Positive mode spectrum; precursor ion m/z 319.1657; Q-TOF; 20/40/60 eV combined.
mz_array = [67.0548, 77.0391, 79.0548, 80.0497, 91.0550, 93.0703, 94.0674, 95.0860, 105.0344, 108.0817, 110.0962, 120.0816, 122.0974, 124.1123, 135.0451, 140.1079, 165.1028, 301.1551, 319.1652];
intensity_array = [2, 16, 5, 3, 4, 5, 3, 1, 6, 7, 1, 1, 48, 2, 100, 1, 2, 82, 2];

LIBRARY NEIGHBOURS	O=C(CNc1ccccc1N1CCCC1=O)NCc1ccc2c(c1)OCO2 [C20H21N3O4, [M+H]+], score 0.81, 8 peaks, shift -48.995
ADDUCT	[M+H]+
FORMULA	C17H22N2O4
FRAGMENTS	301.1551 C17H21N2O3+, 135.0451 C8H7O2+, 122.0974 C8H12N+
NEUTRAL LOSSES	H2O (water) to 301.1551
SMILES	O=C(CN1CCC(O)(C2CC2)C1)NCc1ccc2c(c1)OCO2
